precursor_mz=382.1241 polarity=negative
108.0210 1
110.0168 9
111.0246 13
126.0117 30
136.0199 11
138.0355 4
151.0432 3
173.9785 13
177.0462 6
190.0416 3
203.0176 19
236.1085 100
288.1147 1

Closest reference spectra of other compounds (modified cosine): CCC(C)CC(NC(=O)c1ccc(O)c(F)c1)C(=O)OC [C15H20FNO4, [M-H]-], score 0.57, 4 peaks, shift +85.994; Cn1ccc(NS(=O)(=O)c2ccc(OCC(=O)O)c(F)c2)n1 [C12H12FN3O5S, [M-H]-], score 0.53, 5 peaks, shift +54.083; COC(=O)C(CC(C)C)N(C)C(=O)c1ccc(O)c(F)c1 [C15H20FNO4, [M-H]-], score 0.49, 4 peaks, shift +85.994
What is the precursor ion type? [M-H]-
What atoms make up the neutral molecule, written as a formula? C17H22FN3O4S
Which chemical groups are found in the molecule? sulfonamide, benzene ring, pyrazole, aryl fluoride
SMILES: CCOc1ccc(S(=O)(=O)Nc2cnn(CC3CCOCC3)c2)cc1F
Instrument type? Orbitrap ID-X
CE: NCE 60
